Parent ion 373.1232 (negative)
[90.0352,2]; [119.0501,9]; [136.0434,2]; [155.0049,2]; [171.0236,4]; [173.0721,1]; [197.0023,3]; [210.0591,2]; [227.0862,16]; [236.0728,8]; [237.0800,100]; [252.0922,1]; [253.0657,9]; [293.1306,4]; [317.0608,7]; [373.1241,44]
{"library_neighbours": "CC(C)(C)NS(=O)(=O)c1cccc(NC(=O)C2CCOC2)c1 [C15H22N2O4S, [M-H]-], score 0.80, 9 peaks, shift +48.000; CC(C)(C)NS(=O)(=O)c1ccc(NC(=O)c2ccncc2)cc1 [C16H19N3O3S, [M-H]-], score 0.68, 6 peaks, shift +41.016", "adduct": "[M-H]-", "formula": "C19H22N2O4S", "rdbe": "10", "smiles": "CC(C)(C)NS(=O)(=O)c1cccc(NC(=O)c2ccc3c(c2)CCO3)c1", "instrument": "Bruker timsTOF Pro 2", "collision_energy": "40 eV", "ccs": "195.3"}
